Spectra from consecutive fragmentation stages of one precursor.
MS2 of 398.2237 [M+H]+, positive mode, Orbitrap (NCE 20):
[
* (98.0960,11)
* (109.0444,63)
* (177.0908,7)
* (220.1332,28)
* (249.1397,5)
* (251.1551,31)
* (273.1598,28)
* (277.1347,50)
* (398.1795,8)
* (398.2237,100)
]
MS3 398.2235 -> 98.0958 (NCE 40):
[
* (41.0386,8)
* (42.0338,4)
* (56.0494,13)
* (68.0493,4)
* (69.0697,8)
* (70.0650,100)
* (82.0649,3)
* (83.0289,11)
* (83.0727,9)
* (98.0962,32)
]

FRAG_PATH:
C23H29FN3O2+ -(C17H17FN2O2)-> C6H12N+
{"formula": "C23H28FN3O2", "name": "N3-[(4-FLUOROPHENYL)METHYL]-3-METHYL-N1-(2-PHENYLETHYL)PIPERIDINE-1,3-DICARBOXAMIDE", "smiles": "CC1(C(=O)NCc2ccc(F)cc2)CCCN(C(=O)NCCc2ccccc2)C1"}
